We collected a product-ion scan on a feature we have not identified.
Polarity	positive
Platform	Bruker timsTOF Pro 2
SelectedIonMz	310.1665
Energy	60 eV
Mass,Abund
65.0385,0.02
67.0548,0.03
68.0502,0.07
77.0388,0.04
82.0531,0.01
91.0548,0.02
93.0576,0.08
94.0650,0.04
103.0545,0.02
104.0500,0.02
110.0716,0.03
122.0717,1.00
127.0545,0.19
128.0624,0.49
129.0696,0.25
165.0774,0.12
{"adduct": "[M+H]+", "formula": "C17H19N5O", "name": "3-phenyl-N-({5H,6H,7H-pyrrolo[2,1-c][1,2,4]triazol-3-yl}methyl)-2,5-dihydro-1H-pyrrole-1-carboxamide", "smiles": "c1ccccc1C1=CCN(C(=O)NCc2nnc3n2CCC3)C1"}
